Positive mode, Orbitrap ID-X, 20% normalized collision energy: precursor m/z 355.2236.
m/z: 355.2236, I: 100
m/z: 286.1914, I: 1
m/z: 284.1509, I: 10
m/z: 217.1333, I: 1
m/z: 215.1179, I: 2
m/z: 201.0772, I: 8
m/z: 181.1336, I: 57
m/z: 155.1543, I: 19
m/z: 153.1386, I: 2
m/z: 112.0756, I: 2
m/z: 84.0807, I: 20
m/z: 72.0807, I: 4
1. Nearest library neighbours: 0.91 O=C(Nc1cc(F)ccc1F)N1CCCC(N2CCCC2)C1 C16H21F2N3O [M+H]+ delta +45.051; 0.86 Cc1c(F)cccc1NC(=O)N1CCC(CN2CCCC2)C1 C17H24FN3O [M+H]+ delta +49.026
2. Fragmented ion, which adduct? [M+H]+
3. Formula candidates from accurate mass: C11H30N8O3S (+0.5 ppm), C19H26N6O (-1.4 ppm), C21H29F3O (-2.1 ppm), C16H35O6P (-2.3 ppm), C13H31ClN6O3 (+4.8 ppm); 18 CHNOPSFCl formulas within 5 ppm
4. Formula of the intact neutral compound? C19H26N6O
5. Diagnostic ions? 84.0807 = tetrahydropyridinium (piperidine type)
6. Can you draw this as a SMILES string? O=C(Nc1cccc(Cn2cncn2)c1)N1CCCC(N2CCCC2)C1
